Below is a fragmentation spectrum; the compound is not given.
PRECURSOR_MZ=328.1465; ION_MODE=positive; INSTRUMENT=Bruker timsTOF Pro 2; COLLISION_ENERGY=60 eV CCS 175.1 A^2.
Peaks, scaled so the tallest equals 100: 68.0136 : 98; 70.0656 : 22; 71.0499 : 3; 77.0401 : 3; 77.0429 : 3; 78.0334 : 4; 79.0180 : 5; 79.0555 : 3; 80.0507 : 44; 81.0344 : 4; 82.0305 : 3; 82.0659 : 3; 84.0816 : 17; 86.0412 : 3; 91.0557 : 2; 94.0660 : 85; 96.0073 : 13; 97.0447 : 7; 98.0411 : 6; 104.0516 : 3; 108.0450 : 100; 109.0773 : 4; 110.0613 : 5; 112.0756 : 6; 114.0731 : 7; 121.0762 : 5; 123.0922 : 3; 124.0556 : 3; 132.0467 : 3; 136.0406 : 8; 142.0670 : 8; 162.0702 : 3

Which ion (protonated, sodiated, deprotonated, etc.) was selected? [M+H]+
Which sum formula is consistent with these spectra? C15H19F2N3O3
Translate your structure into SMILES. CN(C(=O)c1conc1C1CC1)C1CC(NC(=O)C(C)(F)F)C1
